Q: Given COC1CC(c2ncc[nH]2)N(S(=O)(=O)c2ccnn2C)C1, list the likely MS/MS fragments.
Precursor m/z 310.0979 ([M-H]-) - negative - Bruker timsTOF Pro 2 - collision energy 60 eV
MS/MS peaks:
pic 105.0466 / 100.0
pic 81.0463 / 30.6
pic 77.9662 / 10.5
pic 145.0077 / 4.5
pic 160.0178 / 3.5
CCS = 163.5
